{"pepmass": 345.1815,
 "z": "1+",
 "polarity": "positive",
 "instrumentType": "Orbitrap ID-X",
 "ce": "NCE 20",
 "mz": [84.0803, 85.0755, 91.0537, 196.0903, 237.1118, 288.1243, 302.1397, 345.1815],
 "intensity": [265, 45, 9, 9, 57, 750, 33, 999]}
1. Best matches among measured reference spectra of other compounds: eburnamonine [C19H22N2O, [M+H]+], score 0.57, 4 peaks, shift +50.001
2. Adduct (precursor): [M+H]+
3. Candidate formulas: C11H26ClFN6O3 (+1.0 ppm), C16H25FN2O5 (-1.5 ppm), C20H20N6 (-2.1 ppm), C15H28F3O3P (+4.1 ppm); 26 CHNOPSFCl formulas within 5 ppm
4. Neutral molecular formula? C20H20N6
5. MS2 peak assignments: 302.1397 C18H16N5+; 288.1243 C17H14N5+; 85.0755 C4H9N2+; 84.0803 C5H10N+
6. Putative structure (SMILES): CN1CCN(c2nc3ccccc3c3nc(-c4ccccc4)nn23)CC1
